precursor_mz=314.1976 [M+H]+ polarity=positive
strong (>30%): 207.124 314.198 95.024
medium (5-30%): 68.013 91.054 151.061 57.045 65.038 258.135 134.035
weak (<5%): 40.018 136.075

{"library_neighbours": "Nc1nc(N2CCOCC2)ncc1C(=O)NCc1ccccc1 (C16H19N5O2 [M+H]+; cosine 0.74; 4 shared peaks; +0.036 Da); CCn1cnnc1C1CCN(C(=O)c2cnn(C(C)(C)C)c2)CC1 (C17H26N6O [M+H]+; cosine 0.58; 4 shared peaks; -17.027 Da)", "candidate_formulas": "C17H23N5O (+0.2 ppm), C14H24FN5O2 (-3.4 ppm), C16H27NO5 (+4.5 ppm); 8 CHNOPSFCl formulas within 5 ppm", "formula": "C17H23N5O", "fragments": "207.124 C10H15N4O+; 151.061 C6H7N4O+; 91.054 C7H7+", "name": "4-AMINO-N-BENZYL-2-[BUTYL(METHYL)AMINO]PYRIMIDINE-5-CARBOXAMIDE", "smiles": "CCCCN(C)c1ncc(C(=O)NCc2ccccc2)c(N)n1", "instrument": "Orbitrap ID-X, MSn scans merged into one pseudo-MS2", "collision_energy": "merged NCE 20/40/45/60"}
